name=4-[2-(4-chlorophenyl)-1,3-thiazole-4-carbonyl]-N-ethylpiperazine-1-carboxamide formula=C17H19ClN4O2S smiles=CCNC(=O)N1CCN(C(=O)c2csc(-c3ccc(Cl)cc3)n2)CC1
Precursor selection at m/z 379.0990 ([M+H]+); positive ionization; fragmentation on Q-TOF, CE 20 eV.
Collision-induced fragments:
[
  308.062  100
  379.100  9
  265.020  9
  221.978  6
  334.042  4
]
Collision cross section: 184.1
